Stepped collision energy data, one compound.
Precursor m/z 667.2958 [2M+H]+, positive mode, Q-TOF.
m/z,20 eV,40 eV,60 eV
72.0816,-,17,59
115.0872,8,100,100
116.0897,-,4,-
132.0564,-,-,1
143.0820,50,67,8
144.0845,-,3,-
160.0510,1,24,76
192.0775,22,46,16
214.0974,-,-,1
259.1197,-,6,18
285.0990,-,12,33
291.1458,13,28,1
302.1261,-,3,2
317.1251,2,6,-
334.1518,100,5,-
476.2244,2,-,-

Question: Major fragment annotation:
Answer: 291.1458 C14H19N4O3+; 285.0990 C14H13N4O3+; 259.1197 C13H15N4O2+; 192.0775 C9H10N3O2+; 160.0510 C8H6N3O+; 143.0820 C6H11N2O2+; 115.0872 C5H11N2O+; 72.0816 C4H10N+
Question: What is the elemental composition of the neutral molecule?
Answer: C15H19N5O4
Question: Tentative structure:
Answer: CCCC(NC(N)=O)C(=O)Nc1ccc2[nH]nc(C(=O)OC)c2c1
